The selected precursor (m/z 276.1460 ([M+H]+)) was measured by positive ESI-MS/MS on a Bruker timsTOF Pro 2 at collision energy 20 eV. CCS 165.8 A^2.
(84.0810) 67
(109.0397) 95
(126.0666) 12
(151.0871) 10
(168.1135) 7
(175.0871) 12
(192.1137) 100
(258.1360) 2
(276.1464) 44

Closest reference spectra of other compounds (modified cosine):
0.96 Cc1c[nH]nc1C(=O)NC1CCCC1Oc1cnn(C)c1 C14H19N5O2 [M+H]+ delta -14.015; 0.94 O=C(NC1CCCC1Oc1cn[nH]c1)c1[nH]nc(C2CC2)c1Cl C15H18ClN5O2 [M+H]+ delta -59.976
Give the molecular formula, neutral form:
C13H17N5O2
Looking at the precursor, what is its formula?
C13H18N5O2+
Which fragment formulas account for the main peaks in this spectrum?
192.1137 C10H14N3O+, 109.0397 C5H5N2O+, 84.0810 C5H10N+
Suggested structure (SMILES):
Cc1c[nH]nc1C(=O)NC1CCCC1Oc1cn[nH]c1
